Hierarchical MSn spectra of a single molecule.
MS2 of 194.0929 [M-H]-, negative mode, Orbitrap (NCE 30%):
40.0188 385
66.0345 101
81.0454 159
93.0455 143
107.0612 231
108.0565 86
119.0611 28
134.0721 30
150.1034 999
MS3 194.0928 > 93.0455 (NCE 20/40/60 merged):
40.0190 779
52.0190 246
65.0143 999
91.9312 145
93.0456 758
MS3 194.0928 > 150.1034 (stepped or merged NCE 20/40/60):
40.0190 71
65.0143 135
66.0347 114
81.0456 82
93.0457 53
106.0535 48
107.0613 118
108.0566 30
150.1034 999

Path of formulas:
C9H12N3O2- -(C4H7NO2)-> C5H5N2-
C9H12N3O2- -(CO2)-> C8H12N3-
FORMULA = C9H13N3O2
SMILES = CN1CCCC1c1cc(C(=O)O)n[nH]1
